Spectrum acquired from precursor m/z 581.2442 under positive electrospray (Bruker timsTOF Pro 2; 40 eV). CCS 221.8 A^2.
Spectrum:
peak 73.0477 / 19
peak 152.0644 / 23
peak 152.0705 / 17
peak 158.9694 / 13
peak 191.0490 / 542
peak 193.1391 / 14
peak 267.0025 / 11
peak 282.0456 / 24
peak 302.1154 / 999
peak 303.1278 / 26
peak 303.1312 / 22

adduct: [2M+Na]+
formula: C15H18FNO3
groups: carboxylic acid, amide, benzene ring, aryl fluoride
smiles: CC(C(=O)O)N(C(=O)CCc1ccccc1F)C1CC1
name: 2-[N-cyclopropyl-3-(2-fluorophenyl)propanamido]propanoic acid
